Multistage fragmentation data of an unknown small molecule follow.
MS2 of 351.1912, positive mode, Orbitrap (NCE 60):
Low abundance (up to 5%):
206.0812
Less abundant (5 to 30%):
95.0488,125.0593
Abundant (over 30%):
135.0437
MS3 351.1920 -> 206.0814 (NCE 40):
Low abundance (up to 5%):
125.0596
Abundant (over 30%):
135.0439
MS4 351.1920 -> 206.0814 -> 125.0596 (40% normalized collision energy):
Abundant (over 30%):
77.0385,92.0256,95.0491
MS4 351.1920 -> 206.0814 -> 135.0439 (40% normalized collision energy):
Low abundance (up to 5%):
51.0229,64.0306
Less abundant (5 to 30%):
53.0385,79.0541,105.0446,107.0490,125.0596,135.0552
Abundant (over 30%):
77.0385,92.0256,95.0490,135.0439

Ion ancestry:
C18H27N2O5+ -(C7H15NO2)-> C11H12NO3+ -(C4H3NO)-> C7H9O2+
C18H27N2O5+ -(C7H15NO2)-> C11H12NO3+ -(C3H5NO)-> C8H7O2+
ADDUCT: [M+H]+
FORMULA: C18H26N2O5
SMILES: COC(=O)C(CC(C)C)NC(=O)CCNC(=O)c1ccc(OC)cc1
